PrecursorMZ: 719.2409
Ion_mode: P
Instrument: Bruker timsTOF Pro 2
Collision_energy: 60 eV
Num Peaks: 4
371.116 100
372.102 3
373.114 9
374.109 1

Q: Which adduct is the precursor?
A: [2M+Na]+
Q: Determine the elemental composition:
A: C16H20N4O3S
